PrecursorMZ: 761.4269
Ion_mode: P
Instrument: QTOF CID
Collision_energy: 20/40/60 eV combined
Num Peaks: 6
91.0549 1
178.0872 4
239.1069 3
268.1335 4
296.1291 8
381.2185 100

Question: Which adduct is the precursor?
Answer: [2M+H]+
Question: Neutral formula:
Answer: C23H28N2O3
Question: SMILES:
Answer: CN(Cc1ccc2c(c1)OCCO2)C(=O)c1ccc(CN2CCCCC2)cc1
Question: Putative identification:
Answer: N-[(2,3-dihydro-1,4-benzodioxin-6-yl)methyl]-N-methyl-4-[(piperidin-1-yl)methyl]benzamide
